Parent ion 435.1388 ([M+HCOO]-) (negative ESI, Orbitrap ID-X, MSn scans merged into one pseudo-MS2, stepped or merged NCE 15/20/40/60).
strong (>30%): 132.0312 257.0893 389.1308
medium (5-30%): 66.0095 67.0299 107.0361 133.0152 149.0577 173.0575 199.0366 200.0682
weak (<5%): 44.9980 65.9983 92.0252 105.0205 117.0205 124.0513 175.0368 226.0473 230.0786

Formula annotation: C15H18N8O5. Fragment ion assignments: 389.1308 C15H17N8O5-, 132.0312 C5H2N5-, 124.0513 C5H6N3O-, 67.0299 C3H3N2-. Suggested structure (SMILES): CNC(=O)c1cnn(-c2nc(N)c3ncn(C4OC(CO)C(O)C4O)c3n2)c1. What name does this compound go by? Regadenoson.
